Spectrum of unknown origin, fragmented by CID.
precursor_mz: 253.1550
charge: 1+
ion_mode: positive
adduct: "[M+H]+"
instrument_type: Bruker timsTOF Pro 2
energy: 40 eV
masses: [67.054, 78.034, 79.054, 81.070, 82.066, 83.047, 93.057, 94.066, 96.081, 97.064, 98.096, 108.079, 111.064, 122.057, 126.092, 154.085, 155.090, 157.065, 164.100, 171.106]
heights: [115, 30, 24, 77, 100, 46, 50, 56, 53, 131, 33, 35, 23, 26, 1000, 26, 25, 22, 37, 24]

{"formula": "C13H20N2O3", "groups": "amide; pyrrolidine", "smiles": "NC(=O)C12CCOCC1CN(C(=O)CC1CC1)C2", "name": "(3aR,7aR)-2-(2-cyclopropylacetyl)-octahydropyrano[3,4-c]pyrrole-7a-carboxamide"}
